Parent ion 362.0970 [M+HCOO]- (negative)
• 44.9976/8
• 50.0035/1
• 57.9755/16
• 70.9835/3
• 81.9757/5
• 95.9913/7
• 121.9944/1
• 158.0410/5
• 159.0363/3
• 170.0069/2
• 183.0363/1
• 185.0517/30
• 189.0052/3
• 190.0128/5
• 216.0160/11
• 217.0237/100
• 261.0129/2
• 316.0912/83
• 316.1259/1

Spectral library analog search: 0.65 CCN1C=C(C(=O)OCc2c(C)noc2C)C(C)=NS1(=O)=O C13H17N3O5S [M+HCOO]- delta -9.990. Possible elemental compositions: C14H18F2NO3P (-1.4 ppm), C16H16FN3OS (-3.2 ppm), C10H24ClN3O2S2 (-3.3 ppm), C10H21ClFN3O3S (+3.7 ppm); 28 CHNOPSFCl formulas within 5 ppm. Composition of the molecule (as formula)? C16H16FN3OS. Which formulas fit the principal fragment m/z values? 316.0912 C16H15FN3OS-; 217.0237 C11H6FN2S-; 216.0160 C11H5FN2S-. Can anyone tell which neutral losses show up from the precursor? CH2O2 (formic acid from the adduct) to 316.0912. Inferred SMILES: CC(C)(C)NC(=O)c1csc2nc(-c3ccc(F)cc3)cn12. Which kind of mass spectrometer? Orbitrap ID-X, MSn scans merged into one pseudo-MS2. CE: stepped or merged NCE 15/20/40/60.
